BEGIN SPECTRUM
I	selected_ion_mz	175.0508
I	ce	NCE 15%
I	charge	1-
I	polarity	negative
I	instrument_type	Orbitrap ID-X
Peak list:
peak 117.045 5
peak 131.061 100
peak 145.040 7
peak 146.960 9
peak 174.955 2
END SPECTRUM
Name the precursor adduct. [M-H]-
Neutral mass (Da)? 176.0586
Formula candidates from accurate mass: C4H9ClN6 (+2.0 ppm), C9H8N2O2 (-2.8 ppm)
Molecular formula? C9H8N2O2
Main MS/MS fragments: 131.061 C8H7N2-, 117.045 C7H5N2-
Resolved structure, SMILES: O=C(O)Cc1[nH]nc2ccccc12
Can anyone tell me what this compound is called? 2-(1H-indazol-3-yl)acetic acid
